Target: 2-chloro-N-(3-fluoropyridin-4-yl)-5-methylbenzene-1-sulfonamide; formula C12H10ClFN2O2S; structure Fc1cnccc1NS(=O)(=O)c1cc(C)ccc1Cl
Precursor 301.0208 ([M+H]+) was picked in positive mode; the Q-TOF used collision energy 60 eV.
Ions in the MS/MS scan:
85.032 | 1000; 112.044 | 432; 89.039 | 421 C7H5+; 125.016 | 330; 99.000 | 235; 90.046 | 170 C7H6+; 93.045 | 157 C5H5N2+
Ion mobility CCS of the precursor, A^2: 163.7
